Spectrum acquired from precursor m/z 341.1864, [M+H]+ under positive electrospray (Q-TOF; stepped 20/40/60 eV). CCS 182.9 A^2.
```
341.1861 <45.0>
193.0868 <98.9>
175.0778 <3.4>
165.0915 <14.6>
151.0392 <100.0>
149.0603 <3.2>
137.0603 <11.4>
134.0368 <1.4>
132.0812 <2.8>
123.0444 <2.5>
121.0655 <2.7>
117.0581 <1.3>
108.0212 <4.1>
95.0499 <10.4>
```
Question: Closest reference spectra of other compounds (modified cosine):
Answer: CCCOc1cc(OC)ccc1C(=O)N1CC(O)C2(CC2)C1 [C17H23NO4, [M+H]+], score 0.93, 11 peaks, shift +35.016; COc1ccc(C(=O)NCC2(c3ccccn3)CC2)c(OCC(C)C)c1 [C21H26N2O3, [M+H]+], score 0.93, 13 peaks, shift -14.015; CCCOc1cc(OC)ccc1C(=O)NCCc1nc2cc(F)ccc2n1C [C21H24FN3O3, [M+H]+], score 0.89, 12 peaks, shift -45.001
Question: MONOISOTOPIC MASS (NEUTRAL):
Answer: 340.1787
Question: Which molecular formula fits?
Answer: C20H24N2O3
Question: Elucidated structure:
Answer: CCCOc1cc(OC)ccc1C(=O)NCC1(c2ccccn2)CC1
